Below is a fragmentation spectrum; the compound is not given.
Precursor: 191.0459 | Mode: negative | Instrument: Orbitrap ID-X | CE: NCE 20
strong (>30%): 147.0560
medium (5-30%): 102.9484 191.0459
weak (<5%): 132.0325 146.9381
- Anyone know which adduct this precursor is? [M-H]-
- What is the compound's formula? C9H8N2O3
- Can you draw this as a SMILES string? O=C(O)Cn1c(=O)[nH]c2ccccc21
